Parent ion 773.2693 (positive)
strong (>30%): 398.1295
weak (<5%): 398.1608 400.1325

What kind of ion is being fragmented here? [2M+Na]+
Best-fit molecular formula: C19H19F2N3O3
Unsaturation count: 11
Instrument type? Bruker timsTOF Pro 2
Collision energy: 40 eV
Collision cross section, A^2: 255.5
